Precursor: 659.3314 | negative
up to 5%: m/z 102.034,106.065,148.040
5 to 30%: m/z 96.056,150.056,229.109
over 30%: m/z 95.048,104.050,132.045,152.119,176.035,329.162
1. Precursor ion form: [2M-H]-
2. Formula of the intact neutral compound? C17H22N4O3
3. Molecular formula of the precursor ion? C34H43N8O6-
4. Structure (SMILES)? CCC(C)n1ncc(NC(=O)NCc2cccc(C(=O)O)c2)c1C
5. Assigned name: 3-[({[1-(butan-2-yl)-5-methyl-1H-pyrazol-4-yl]carbamoyl}amino)methyl]benzoic acid
6. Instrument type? Bruker timsTOF Pro 2
7. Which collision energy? 60 eV
8. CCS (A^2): 252.8
